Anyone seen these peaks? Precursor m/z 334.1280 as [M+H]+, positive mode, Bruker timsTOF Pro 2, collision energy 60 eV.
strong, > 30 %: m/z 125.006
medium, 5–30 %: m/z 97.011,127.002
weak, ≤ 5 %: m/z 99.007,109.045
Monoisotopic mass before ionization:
333.1199
Precursor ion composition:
C18H21FNO2S+
What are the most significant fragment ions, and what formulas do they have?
125.006 C6H5OS+; 97.011 C5H5S+
Assignment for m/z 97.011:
C5H5S+
Which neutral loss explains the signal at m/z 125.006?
C12H16FNO
Candidate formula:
C18H20FNO2S
Hydrogen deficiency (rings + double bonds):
9
Detected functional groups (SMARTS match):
amide; benzene ring; thiophene; aryl fluoride
Structure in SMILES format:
Cc1ccsc1C(=O)NCC1(c2cccc(F)c2)CCOCC1
